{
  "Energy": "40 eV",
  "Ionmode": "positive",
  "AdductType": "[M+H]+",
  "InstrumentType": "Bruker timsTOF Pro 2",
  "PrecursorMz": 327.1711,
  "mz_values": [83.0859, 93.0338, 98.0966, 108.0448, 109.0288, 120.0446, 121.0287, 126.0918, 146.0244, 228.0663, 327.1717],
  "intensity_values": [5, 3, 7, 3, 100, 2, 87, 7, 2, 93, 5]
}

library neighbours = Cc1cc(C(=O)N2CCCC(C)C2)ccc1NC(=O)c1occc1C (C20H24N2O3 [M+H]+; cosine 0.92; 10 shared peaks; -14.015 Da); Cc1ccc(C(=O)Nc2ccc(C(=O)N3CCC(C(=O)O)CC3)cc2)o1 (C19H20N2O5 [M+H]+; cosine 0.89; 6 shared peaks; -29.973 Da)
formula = C19H22N2O3
fragments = 228.0663 C13H10NO3+, 126.0918 C7H12NO+, 109.0288 C6H5O2+, 108.0448 C6H6NO+, 98.0966 C6H12N+, 83.0859 C6H11+
smiles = Cc1ccoc1C(=O)Nc1ccc(C(=O)N2CCCCCC2)cc1
